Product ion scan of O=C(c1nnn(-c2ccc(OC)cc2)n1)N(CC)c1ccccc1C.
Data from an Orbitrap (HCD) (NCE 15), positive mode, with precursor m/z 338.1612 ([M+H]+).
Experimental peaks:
122.0598 100
123.0676 3
125.0595 4
134.0599 5 C8H8NO+
135.0551 25
136.1119 2 C9H14N+
159.0551 2
162.0912 19 C10H12NO+
175.0502 3
310.1553 4
338.1606 12 C18H20N5O2+
